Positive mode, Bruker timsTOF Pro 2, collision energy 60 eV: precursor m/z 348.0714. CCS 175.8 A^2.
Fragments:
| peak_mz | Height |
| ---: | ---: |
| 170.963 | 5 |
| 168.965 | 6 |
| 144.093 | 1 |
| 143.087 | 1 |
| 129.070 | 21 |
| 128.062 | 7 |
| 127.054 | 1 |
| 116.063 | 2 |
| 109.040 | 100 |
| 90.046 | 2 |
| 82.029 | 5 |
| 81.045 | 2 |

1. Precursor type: [M+H]+
2. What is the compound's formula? C16H18BrN3O
3. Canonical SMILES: Cn1cc(C(=O)N2CCC(c3ccccc3Br)CC2)cn1
